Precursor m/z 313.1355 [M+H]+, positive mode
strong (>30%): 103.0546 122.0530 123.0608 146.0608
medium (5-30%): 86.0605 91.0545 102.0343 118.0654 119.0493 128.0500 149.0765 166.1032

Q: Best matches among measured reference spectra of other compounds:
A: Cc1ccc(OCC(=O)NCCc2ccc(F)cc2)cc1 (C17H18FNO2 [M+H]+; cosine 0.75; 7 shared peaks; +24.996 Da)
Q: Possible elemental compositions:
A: C15H18F2N2O3 (-1.0 ppm), C18H17FN2O2 (+2.6 ppm), C17H22ClFO2 (-3.2 ppm), C11H22F2N4S2 (+9.1 ppm); 40 CHNOPSFCl formulas within 10 ppm
Q: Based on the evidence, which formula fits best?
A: C18H17FN2O2
Q: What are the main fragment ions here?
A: 123.0608 C8H8F+, 122.0530 C8H7F+, 118.0654 C8H8N+, 103.0546 C8H7+, 102.0343 C7H4N+
Q: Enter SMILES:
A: CC(Oc1ccc(C#N)cc1)C(=O)NCCc1cccc(F)c1
Q: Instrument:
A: Bruker timsTOF Pro 2
Q: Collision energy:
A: 40 eV
Q: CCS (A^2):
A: 178.7
